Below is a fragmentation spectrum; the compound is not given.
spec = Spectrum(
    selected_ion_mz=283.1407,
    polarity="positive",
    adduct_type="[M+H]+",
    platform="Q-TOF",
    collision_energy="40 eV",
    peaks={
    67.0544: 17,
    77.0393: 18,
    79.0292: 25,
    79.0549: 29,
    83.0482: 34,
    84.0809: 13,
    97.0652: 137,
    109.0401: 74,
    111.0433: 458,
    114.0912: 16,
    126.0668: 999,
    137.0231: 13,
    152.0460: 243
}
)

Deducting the [M+H]+ adduct from the precursor gives 283.1407 - 1.0073 = 282.1334 Da.
The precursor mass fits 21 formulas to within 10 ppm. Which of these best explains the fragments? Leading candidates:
C12H18N4O4 +2.2 ppm, 100%
C10H15FN8O -6.6 ppm, 99%
C12H18F4N2O -7.5 ppm, 95%
Formula C12H18N4O4 matches the most product ion signal (+2.2 ppm, 6 rings plus double bonds).
Fragments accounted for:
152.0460 C6H6N3O2+, loss of C6H13NO2
126.0668 C5H8N3O+, loss of C7H11NO3
111.0433 C6H7O2+, loss of C6H12N4O2
109.0401 C5H5N2O+, loss of C7H14N2O3
97.0652 C6H9O+, loss of C6H10N4O3
83.0482 C5H7O+, loss of C7H12N4O3
Pieces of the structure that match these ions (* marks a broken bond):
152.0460 *C(=O)Nc1ncncc1OC
126.0668 *Nc1ncncc1OC
109.0401 *c1ncncc1OC
97.0652 *CC1(*)CCOCC1
It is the C12H18N4O4 compound drawn as COc1cncnc1NC(=O)NCC1(O)CCOCC1.
